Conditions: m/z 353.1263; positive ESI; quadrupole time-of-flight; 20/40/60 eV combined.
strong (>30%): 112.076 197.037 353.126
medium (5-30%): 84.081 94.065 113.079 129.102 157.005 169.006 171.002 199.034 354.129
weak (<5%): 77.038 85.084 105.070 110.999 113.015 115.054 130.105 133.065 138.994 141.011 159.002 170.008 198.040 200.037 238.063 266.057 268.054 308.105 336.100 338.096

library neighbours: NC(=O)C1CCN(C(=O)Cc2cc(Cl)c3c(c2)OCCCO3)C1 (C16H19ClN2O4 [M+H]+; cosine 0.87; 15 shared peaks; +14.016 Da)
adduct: [M+H]+
neutral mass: 352.1190
formula: C17H21ClN2O4
fragments: 197.037 C10H10ClO2+; 129.102 C6H13N2O+; 112.076 C6H10NO+
groups: amide, benzene ring, piperidine, aryl chloride
smiles: NC(=O)C1CCN(C(=O)Cc2cc(Cl)c3c(c2)OCCCO3)CC1
name: 1-[2-(9-chloro-3,4-dihydro-2H-1,5-benzodioxepin-7-yl)acetyl]piperidine-4-carboxamide
